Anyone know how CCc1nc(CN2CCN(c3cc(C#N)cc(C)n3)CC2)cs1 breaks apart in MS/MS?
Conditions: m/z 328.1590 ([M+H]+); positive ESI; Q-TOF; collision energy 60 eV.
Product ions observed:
| m/z | rel. int. | ion |
|---|---|---|
| 70.995 | 100 |  |
| 90.034 | 11 | C6H4N+ |
| 117.045 | 22 | C7H5N2+ |
| 126.038 | 36 | C6H8NS+ |
| 133.076 | 6 | C8H9N2+ |
| 134.072 | 4 | C7H8N3+ |
| 146.072 | 3 | C8H8N3+ |
| 158.072 | 6 | C9H8N3+ |
| 160.088 | 23 | C9H10N3+ |
| 186.103 | 4 | C11H12N3+ |
